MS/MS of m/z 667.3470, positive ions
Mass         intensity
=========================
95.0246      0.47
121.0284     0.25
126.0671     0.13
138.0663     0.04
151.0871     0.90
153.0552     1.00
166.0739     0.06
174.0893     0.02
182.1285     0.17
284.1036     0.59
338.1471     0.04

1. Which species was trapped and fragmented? [2M+H]+
2. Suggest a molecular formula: C17H23N3O4
3. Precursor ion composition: C34H47N6O8+
4. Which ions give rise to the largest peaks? 284.1036 C15H14N3O3+, 153.0552 C8H9O3+, 151.0871 C8H11N2O+
5. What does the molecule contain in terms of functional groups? ester; amide; methoxy; furan; pyrazole
6. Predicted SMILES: c1(C(=O)OC)cc(CN(C)C(=O)c2cnn(C(C)(C)C)c2)oc1C
7. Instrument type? Bruker timsTOF Pro 2
8. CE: 60 eV
9. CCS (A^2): 250.7
